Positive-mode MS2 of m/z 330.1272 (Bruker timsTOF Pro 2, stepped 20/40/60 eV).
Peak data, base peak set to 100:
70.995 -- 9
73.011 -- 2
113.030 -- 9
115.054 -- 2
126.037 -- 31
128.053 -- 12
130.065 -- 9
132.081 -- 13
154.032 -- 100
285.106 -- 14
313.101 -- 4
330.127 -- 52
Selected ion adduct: [M+H]+. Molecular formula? C17H19N3O2S. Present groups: amide; benzene ring; thiazole. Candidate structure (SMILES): CCc1nc(C)c(C(=O)N2Cc3ccccc3CC2C(N)=O)s1.
